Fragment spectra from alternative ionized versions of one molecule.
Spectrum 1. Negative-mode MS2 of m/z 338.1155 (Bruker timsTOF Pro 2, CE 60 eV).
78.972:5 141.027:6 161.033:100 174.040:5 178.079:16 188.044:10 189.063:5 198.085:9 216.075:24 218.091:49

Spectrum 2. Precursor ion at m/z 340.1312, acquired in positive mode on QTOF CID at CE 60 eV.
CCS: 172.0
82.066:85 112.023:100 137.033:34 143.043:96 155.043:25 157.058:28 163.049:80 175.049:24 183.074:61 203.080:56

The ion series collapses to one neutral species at 339.1228 from 338.1155 as [M-H]-; 339.1239 from 340.1312 as [M+H]+.
Formula	C13H20F3N3O2S
Fragments	from the [M-H]- precursor, 218.091 C9H11F3N3-, 216.075 C9H9F3N3-, 188.044 C7H5F3N3-, 178.079 C9H9FN3-, 161.033 C6H4F3N2-
Smiles	CC(C)CS(=O)(=O)N1CCC(c2ncc(C(F)(F)F)[nH]2)CC1
